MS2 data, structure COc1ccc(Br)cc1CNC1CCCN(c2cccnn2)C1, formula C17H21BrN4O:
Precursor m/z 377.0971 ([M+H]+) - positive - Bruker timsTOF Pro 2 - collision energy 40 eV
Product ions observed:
strong (>30%): 162.103 [C9H12N3+] 198.976 [C8H8BrO+] 168.965 [C7H6Br+]
medium (5-30%): 108.056 [C5H6N3+] 134.072 [C7H8N3+] 120.058
CCS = 178.9
